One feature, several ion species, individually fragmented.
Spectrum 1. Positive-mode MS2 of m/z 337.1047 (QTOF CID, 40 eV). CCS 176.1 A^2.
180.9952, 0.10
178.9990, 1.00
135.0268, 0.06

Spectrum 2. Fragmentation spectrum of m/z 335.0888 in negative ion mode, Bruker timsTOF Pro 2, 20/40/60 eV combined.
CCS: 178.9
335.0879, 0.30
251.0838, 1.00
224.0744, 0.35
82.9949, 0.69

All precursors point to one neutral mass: 336.0974 from 337.1047 as [M+H]+, 336.0961 from 335.0888 as [M-H]-.
- Formula: C16H20N2O2S2
- Interpreted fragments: from the [M-H]- precursor, 224.0744 C11H14NO2S-; 82.9949 C4H3S-
- Please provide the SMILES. O=C(NCCC1CCCO1)NC(c1cccs1)c1cccs1
